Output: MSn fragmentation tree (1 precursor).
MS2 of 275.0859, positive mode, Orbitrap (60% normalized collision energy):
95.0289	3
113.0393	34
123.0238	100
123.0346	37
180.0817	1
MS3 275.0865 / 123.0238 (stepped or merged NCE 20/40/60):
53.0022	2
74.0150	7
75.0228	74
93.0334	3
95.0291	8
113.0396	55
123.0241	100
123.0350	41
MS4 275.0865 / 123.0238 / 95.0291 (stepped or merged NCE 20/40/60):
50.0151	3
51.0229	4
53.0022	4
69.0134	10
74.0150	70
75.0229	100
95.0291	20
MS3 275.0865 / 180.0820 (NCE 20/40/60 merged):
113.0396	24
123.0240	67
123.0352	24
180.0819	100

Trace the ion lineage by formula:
C11H16FN2O3S+, minus C4H12N2O2S gives C7H4FO+, minus CO gives C6H4F+
C11H16FN2O3S+, minus CH5NO2S gives C10H11FNO+
Adduct: [M+H]+
Formula: C11H15FN2O3S
Smiles: N(C)(CCNS(C)(=O)=O)C(=O)c1ccc(F)cc1
